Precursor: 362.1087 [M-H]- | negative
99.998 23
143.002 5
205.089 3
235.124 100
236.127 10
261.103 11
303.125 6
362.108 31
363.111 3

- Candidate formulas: C19H17N5OS (+1.6 ppm), C10H18ClN9O4 (-2.9 ppm), C17H22N3O2PS (-2.9 ppm), C10H23ClFN5O4S (+4.5 ppm); 95 CHNOPSFCl formulas within 10 ppm
- Which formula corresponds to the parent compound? C19H17N5OS
- Fragment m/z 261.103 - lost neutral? C2H3N3S
- Inferred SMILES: O=C(NCC(c1ccccc1)c1c[nH]c2ccccc12)Nc1nncs1
- Instrument: Bruker timsTOF Pro 2
- Collision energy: 20 eV
- CCS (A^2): 193.2
